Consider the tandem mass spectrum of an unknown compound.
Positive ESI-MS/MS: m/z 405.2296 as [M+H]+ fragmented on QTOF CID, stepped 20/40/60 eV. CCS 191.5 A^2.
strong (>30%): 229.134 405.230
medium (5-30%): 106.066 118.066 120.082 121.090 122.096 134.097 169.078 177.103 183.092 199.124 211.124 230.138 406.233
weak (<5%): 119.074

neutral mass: 404.2212
precursor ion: C24H29N4O2+
fragments: 229.134 C14H17N2O+, 177.103 C10H13N2O+, 106.066 C7H8N+
formula: C24H28N4O2
rdbe: 13
smiles: Cc1ccccc1-n1nccc1C1OCCC1C(=O)NCC(C)(C)c1ccncc1
